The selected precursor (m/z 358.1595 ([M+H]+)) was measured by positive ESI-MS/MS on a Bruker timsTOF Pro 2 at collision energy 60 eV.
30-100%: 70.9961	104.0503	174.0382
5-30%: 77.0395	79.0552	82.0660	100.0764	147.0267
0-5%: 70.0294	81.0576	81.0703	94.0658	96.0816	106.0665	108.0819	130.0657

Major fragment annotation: 174.0382 C10H8NS+; 104.0503 C7H6N+; 79.0552 C6H7+. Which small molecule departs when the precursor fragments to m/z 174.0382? C9H16N2O2. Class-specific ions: 100.0764 = methylene-morpholinium; 77.0395 = phenyl. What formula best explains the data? C19H23N3O2S. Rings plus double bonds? 10. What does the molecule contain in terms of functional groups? urea; benzene ring; morpholine; thiazole. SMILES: CC1(C2CC2)CN(C(=O)NCc2csc(-c3ccccc3)n2)CCO1.
